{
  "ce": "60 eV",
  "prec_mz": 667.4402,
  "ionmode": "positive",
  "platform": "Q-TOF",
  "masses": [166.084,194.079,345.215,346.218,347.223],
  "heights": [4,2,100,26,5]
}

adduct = [2M+Na]+
neutral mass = 322.2256
formula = C18H30N2O3
groups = amide; methoxy; piperidine
smiles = COCC(=O)NC(C(=O)N1CCCC2(CC=CCC2)C1)C(C)C
